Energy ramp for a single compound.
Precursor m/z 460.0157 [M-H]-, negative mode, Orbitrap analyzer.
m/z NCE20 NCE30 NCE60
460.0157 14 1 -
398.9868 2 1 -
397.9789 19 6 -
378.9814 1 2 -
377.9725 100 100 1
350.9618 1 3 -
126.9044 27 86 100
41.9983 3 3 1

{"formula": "C16H17FIN3O4", "class": "Pyridinecarboxylic acids and derivatives", "smiles": "n1(C)c(Nc2ccc(I)cc2F)c(C(=O)NOCCO)cc(C)c1=O"}
